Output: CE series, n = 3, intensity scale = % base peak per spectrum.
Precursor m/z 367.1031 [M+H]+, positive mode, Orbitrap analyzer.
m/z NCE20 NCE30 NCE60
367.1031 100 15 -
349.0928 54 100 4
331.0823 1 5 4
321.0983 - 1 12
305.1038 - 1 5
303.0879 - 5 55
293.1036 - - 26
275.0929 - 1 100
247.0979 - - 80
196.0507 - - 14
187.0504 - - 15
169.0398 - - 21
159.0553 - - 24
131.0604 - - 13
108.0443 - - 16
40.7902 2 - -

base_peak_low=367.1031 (C18H15N4O5+); base_peak_high=275.0929 (C16H11N4O+)
Major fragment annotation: 349.0928 C18H13N4O4+; 321.0983 C17H13N4O3+; 303.0879 C17H11N4O2+; 293.1036 C16H13N4O2+; 275.0929 C16H11N4O+; 247.0979 C15H11N4+; 196.0507 C11H6N3O+; 169.0398 C10H5N2O+
Determine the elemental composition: C18H14N4O5
Resolved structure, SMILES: O=C(O)c1cccc(Nc2nccc(Nc3ccc(O)c(C(=O)O)c3)n2)c1
